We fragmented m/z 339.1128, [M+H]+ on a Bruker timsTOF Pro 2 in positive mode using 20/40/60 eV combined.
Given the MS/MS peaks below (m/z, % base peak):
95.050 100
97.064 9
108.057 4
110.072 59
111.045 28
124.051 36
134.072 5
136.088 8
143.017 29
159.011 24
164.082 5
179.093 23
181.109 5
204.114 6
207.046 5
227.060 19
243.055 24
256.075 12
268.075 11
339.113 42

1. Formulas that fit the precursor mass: C14H18N4O4S (+1.9 ppm), C15H14N8S (-2.0 ppm), C19H18N2O2S (-10.0 ppm); 83 CHNOPSFCl formulas within 10 ppm
2. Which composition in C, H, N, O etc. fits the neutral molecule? C14H18N4O4S
3. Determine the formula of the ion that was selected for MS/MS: C14H19N4O4S+
4. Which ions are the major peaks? 159.011 C6H7O3S+; 143.017 C6H7O2S+; 124.051 C5H6N3O+; 110.072 C5H8N3+; 95.050 C6H7O+
5. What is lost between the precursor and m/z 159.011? C8H12N4O
6. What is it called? 2,5-dimethyl-N-[1-(1-methyl-1H-pyrazol-3-yl)-2-oxopyrrolidin-3-yl]furan-3-sulfonamide
7. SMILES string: Cc1cc(S(=O)(=O)NC2CCN(c3ccn(C)n3)C2=O)c(C)o1
